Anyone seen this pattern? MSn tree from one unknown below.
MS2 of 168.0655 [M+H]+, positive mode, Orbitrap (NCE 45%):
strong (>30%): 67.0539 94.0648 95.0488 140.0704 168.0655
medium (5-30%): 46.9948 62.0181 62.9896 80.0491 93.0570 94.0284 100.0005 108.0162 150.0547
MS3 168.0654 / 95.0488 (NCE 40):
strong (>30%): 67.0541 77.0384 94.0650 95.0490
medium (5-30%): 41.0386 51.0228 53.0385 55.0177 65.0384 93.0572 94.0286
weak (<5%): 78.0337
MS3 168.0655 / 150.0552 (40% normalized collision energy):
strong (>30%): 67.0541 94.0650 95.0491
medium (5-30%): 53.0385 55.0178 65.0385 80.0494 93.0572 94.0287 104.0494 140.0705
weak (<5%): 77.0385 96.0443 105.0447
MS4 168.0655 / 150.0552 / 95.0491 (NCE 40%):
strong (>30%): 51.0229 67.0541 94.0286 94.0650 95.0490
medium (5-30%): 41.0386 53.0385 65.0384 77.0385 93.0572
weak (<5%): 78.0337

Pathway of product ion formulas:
C8H10NO3+, minus H2O gives C8H8NO2+, minus C2HNO gives C6H7O+
Question: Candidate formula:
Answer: C8H9NO3
Question: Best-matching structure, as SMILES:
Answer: CCc1c[nH]c(=O)c(C(=O)O)c1
